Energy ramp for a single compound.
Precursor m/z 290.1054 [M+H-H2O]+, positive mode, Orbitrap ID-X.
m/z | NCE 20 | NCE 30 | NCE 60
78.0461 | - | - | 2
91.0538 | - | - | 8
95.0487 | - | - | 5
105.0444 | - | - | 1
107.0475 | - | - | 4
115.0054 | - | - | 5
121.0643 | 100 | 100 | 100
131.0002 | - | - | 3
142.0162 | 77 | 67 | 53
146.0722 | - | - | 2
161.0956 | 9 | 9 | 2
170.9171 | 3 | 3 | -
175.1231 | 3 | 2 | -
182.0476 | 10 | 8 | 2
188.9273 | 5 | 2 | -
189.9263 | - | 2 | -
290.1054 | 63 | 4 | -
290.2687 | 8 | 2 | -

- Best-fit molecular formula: C15H18ClN3O2
- Report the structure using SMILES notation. COc1ccc(CC(C)(O)CNc2ncc(Cl)cn2)cc1
